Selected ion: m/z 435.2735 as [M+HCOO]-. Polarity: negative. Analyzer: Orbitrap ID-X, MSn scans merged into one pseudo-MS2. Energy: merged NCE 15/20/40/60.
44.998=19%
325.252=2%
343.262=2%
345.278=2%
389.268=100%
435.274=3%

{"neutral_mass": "390.2770", "formula": "C24H38O4", "fragments": "389.268 C24H37O4-, 44.998 CHO2-", "neutral_losses": "CH2O2 (formic acid from the adduct) to 389.268", "class": "Steroids and steroid derivatives / Bile acids, alcohols and derivatives", "smiles": "CC(CCC(=O)O)C1CCC2C3CCC4CC(O)CCC4(C)C3CC(=O)C12C", "name": "12-Ketolithocholic acid"}
